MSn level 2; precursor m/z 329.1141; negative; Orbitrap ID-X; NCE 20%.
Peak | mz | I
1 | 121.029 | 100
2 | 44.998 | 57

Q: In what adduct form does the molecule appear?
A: [M+HCOO]-
Q: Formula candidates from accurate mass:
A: C16H16N2O3 (-0.7 ppm), C13H20ClF3O (+1.5 ppm), C11H17ClN6O (+2.3 ppm), C9H13FN8O2 (+4.7 ppm); 17 CHNOPSFCl formulas within 5 ppm
Q: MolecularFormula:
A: C16H16N2O3
Q: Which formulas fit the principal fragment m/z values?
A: 121.029 C7H5O2-, 44.998 CHO2-
Q: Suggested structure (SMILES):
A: O=C(NCCCOC(=O)c1ccccc1)c1ccncc1
